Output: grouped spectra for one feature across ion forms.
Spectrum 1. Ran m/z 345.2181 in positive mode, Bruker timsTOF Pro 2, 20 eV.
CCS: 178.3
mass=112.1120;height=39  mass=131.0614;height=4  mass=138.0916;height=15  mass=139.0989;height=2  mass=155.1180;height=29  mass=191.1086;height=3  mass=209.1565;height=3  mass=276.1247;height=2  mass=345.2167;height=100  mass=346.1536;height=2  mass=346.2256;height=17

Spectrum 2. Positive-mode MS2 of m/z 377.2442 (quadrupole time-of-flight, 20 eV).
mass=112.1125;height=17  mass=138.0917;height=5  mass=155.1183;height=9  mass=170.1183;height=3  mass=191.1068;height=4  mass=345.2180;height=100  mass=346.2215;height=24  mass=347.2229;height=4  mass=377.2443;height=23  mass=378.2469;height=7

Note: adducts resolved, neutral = 376.2370 from 345.2181 as [M+H-CH3OH]+, 376.2369 from 377.2442 as [M+H]+.
1. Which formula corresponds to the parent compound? C21H32N2O4
2. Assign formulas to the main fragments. from the [M+H-CH3OH]+ precursor, 191.1086 C12H15O2+; 155.1180 C8H15N2O+; 138.0916 C8H12NO+; 112.1120 C7H14N+
3. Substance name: N-[2-(2,3-dihydro-1,4-benzodioxin-6-yl)-2-methylpropyl]-4-methoxy-4-methylazepane-1-carboxamide
4. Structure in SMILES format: c1cc(C(C)(C)CNC(=O)N2CCCC(C)(OC)CC2)cc2c1OCCO2
